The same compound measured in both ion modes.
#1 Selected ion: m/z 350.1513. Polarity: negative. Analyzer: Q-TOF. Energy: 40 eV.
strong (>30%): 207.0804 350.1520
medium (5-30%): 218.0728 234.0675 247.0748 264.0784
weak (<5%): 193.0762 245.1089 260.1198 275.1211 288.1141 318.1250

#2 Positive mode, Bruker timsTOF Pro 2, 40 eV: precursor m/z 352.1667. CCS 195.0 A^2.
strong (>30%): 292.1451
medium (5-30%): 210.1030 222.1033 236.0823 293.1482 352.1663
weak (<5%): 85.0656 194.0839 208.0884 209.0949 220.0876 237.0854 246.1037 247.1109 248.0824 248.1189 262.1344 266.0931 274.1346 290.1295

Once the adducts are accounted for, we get 351.1586 from 350.1513 as [M-H]-, 351.1594 from 352.1667 as [M+H]+.
Molecular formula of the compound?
C20H21N3O3
Fragment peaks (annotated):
from the [M+H]+ precursor, 292.1451 C18H18N3O+, 246.1037 C16H12N3+, 236.0823 C14H10N3O+, 222.1033 C14H12N3+, 210.1030 C13H12N3+
Best-matching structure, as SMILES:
COC(C(=O)Nc1ccc2[nH]c(-c3ccccc3)nc2c1)C1CCOC1
